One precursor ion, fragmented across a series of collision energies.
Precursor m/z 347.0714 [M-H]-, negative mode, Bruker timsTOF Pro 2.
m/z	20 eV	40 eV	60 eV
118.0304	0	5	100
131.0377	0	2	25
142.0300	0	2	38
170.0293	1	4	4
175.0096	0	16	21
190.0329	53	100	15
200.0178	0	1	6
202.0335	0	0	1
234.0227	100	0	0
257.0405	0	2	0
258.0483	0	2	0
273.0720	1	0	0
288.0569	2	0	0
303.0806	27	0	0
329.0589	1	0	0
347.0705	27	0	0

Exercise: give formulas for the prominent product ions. 303.0806 C15H15N2O3S-, 190.0329 C10H8NOS-, 175.0096 C9H5NOS-. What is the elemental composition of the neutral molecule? C16H16N2O5S. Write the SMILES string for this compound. COc1ccc(-c2nc(C(=O)N3CCOCC3C(=O)O)cs2)cc1. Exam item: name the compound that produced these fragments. 4-[2-(4-methoxyphenyl)-1,3-thiazole-4-carbonyl]morpholine-3-carboxylic acid.
